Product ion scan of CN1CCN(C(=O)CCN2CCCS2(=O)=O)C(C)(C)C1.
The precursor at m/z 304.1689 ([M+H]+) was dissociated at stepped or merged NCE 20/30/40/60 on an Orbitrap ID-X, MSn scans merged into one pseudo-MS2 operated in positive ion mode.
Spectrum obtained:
**STRONG** 98.0600 [C5H8NO+], 134.0270 [C4H8NO2S+], 219.0800 [C8H15N2O3S+], 304.1692 [C13H26N3O3S+]
**MEDIUM** 42.0339 [C2H4N+], 55.0178 [C3H3O+], 70.0651 [C4H8N+], 86.0963 [C5H12N+], 129.1386 [C7H17N2+]
**WEAK** 44.0495 [C2H6N+], 112.1120 [C7H14N+]
